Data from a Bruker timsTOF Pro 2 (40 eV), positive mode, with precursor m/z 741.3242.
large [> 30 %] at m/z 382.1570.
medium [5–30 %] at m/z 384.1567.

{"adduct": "[2M+Na]+", "neutral_mass": "359.1667", "formula": "C19H25N3O2S"}
